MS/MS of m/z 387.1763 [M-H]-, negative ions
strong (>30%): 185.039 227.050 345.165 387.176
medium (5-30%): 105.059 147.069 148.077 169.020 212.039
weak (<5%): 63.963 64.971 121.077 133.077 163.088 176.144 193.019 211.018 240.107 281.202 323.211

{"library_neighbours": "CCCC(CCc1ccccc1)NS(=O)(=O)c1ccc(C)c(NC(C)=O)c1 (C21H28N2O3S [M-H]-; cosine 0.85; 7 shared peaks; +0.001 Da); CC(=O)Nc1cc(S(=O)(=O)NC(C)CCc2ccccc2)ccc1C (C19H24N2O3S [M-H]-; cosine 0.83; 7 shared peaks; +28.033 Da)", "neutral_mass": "388.1821", "formula": "C21H28N2O3S", "fragments": "345.165 C19H25N2O2S-, 212.039 C9H10NO3S-, 185.039 C7H9N2O2S-", "groups": "amide, sulfonamide, benzene ring", "smiles": "CC(=O)Nc1cc(S(=O)(=O)NCC(Cc2ccccc2)C(C)C)ccc1C", "instrument": "Bruker timsTOF Pro 2", "collision_energy": "40 eV", "ccs": "189.5"}
